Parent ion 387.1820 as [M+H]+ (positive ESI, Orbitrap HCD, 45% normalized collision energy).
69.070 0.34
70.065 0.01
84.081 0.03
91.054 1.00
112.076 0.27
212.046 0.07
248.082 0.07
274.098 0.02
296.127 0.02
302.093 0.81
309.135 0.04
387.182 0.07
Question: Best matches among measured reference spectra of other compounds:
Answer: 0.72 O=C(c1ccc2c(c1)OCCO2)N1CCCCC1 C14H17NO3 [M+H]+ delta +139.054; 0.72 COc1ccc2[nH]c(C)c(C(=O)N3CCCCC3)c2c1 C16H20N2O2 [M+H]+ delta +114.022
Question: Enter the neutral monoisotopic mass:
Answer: 386.1743
Question: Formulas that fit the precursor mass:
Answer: C14H24FN8O2P (+0.9 ppm), C23H22N4O2 (+1.2 ppm), C16H32Cl2N2O4 (+2.1 ppm), C12H25ClF2N8O2 (-2.5 ppm), C19H30O6S (-4.1 ppm); 47 CHNOPSFCl formulas within 5 ppm
Question: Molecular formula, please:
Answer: C23H22N4O2
Question: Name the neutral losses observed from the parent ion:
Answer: C5H11N (piperidine) to 302.093
Question: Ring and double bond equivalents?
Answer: 15
Question: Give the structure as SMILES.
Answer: O=C(c1ccc2c(c1)n(Cc1ccccc1)c(=O)c1ccnn12)N1CCCCC1
Question: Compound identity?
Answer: 5-BENZYL-7-(PIPERIDINE-1-CARBONYL)-4H,5H-PYRAZOLO[1,5-A]QUINOXALIN-4-ONE
